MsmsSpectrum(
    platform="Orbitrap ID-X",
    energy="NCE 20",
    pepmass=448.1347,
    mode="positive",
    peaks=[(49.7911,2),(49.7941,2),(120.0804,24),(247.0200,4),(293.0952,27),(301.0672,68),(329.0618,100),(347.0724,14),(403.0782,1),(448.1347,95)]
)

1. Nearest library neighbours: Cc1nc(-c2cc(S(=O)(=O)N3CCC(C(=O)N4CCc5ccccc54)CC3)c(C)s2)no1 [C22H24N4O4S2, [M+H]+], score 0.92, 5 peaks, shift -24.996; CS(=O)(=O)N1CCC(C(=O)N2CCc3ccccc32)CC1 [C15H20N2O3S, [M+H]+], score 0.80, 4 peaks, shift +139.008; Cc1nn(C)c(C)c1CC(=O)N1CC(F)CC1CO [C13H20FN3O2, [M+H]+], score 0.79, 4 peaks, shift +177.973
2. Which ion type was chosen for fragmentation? [M+H]+
3. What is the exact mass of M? 447.1286
4. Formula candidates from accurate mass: C19H16F3N7O3 (+1.7 ppm), C21H25N3O4S2 (-2.7 ppm), C12H27FN7O4PS2 (-3.0 ppm); 127 CHNOPSFCl formulas within 5 ppm
5. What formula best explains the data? C21H25N3O4S2
6. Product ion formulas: 329.0618 C13H17N2O4S2+, 301.0672 C12H17N2O3S2+, 293.0952 C14H17N2O3S+
7. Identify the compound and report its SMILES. CN(C)C(=O)c1csc(S(=O)(=O)N2CCC(C(=O)N3CCc4ccccc43)CC2)c1
8. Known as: 5-{[4-(2,3-DIHYDRO-1H-INDOLE-1-CARBONYL)PIPERIDIN-1-YL]SULFONYL}-N,N-DIMETHYLTHIOPHENE-3-CARBOXAMIDE
